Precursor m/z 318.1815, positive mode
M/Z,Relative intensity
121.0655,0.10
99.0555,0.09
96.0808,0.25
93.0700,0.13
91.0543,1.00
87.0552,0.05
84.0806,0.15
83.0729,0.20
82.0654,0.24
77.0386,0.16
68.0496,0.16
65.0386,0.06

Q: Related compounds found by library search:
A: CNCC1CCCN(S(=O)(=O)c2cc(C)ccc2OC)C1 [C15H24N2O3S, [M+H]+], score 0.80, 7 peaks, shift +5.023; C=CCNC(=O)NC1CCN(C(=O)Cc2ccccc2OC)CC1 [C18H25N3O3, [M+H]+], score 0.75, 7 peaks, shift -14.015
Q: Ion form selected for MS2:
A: [M+H]+
Q: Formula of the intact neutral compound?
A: C17H23N3O3
Q: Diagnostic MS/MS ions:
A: 84.0806 = tetrahydropyridinium (piperidine type); 77.0386 = phenyl
Q: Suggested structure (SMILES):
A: Cc1ccc(OCC(=O)N2CCCC(N3CCNC3=O)C2)cc1
Q: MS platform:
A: Bruker timsTOF Pro 2
Q: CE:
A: 60 eV
Q: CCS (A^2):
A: 171.7
